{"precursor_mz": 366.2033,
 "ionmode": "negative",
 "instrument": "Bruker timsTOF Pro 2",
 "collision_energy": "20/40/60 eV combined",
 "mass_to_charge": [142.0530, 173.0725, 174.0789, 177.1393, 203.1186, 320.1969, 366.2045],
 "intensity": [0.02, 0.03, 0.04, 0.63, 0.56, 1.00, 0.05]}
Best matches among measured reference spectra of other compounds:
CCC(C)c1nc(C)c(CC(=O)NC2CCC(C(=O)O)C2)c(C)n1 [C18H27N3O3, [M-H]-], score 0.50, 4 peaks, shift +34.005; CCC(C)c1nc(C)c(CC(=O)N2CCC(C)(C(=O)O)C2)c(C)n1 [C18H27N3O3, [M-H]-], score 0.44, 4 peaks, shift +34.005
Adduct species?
[M+HCOO]-
Which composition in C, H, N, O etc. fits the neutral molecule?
C17H27N3O3
Identify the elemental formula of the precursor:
C18H28N3O5-
Assign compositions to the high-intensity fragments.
320.1969 C17H26N3O3-; 203.1186 C12H15N2O-; 177.1393 C11H17N2-; 173.0725 C10H9N2O-
Which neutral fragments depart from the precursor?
CH2O2 (formic acid from the adduct) to 320.1969
Identify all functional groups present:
amide, alcohol, pyrrolidine, pyrimidine
Tentative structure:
CCC(C)c1nc(C)c(CC(=O)N2CC(O)CC2CO)c(C)n1
